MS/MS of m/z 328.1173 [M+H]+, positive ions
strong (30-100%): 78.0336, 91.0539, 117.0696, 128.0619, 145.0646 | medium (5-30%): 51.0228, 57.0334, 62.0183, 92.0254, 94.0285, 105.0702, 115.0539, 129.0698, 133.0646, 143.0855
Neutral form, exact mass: 327.1107
Determine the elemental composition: C18H17NO5
MS2 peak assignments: 145.0646 C10H9O+; 133.0646 C9H9O+; 128.0619 C10H8+; 117.0696 C9H9+; 115.0539 C9H7+; 91.0539 C7H7+; 78.0336 C5H4N+; 51.0228 C4H3+
Diagnostic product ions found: 91.0539 = benzyl/tropylium
double_bond_equivalents: 11
What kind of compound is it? Benzenoids > Benzene and substituted derivatives > Nitrobenzenes
Please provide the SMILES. O=C1OC(COc2ccccc2[N+](=O)[O-])CC1Cc1ccccc1
Can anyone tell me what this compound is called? 3BDO
MS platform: Orbitrap ID-X
Energy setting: NCE 60
